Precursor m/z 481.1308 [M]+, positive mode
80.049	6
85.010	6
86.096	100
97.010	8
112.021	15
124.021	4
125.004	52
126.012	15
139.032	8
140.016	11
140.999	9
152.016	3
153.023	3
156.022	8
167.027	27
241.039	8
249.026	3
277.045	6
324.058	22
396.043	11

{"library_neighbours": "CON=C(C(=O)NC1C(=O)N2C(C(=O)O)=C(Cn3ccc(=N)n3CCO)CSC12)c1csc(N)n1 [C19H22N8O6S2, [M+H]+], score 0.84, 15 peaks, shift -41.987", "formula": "C19H25N6O5S2+", "precursor_ion": "C19H25N6O5S2+", "class": "Organoheterocyclic compounds > Lactams > Beta lactams", "groups": "carboxylic acid, amide, lactam, quaternary ammonium, thioether, pyrrolidine, thiazole", "smiles": "CON=C(C(=O)NC1C(=O)N2C(C(=O)O)=C(C[N+]3(C)CCCC3)CSC12)c1csc(N)n1", "name": "cefepime", "instrument": "Orbitrap ID-X", "collision_energy": "merged NCE 15/20/60"}
